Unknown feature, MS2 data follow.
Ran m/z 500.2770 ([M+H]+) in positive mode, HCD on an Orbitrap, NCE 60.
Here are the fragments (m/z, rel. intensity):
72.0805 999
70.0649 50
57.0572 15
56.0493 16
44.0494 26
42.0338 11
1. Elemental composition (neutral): C28H33N7O2
2. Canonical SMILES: C=CC(=O)Nc1cc(Nc2nccc(-c3cn(C)c4ccccc34)n2)c(OC)cc1N(C)CCN(C)C
3. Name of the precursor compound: osimertinib
